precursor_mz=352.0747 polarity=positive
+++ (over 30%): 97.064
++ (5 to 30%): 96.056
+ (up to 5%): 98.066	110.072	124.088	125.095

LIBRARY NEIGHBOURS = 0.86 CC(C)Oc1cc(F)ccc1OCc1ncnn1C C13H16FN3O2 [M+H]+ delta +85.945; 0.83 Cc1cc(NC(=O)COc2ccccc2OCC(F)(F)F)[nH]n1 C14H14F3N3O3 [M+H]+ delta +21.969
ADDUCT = [M+H]+
CANDIDATE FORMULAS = C14H17F3NO2PS (+1.3 ppm), C13H13F4N3O2S (+2.7 ppm), C14H14F4NO3P (+7.6 ppm), C9H16ClF2N3O7 (+8.4 ppm), C10H24Cl2N3O2PS (-8.4 ppm); 112 CHNOPSFCl formulas within 10 ppm
FORMULA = C13H13F4N3O2S
GROUPS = sulfonamide, benzene ring, pyrazole, trifluoromethyl, aryl fluoride
NAME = N-(1-ethyl-4-methyl-1H-pyrazol-5-yl)-2-fluoro-4-(trifluoromethyl)benzene-1-sulfonamide
SMILES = CCn1ncc(C)c1NS(=O)(=O)c1ccc(C(F)(F)F)cc1F
INSTRUMENT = Bruker timsTOF Pro 2
COLLISION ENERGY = 40 eV
CCS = 171.5
